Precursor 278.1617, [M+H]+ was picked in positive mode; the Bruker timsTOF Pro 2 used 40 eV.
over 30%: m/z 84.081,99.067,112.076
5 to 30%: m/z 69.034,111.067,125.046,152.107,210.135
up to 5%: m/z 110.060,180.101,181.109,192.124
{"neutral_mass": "277.1539", "precursor_ion": "C13H20N5O2+", "fragments": "210.135 C9H16N5O+, 152.107 C9H14NO+, 125.046 C4H5N4O+, 112.076 C6H10NO+, 111.067 C4H7N4+, 99.067 C3H7N4+, 84.081 C5H10N+, 69.034 C4H5O+", "diagnostic_ions": "84.081 = tetrahydropyridinium (piperidine type)", "formula": "C13H19N5O2", "groups": "amide; piperidine", "smiles": "Cn1ncnc1NC(=O)C1CCCN(C(=O)C2CC2)C1"}
